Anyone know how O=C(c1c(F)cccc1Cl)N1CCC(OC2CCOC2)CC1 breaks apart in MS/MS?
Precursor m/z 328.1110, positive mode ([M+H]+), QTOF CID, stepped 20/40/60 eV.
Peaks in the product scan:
peak(328.112, 10) (C16H20ClFNO3+)
peak(240.059, 34) (C12H12ClFNO+)
peak(156.986, 100) (C7H3ClFO+)
peak(128.991, 16) (C6H3ClF+)
peak(108.984, 3) (C6H2Cl+)
CCS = 173.0
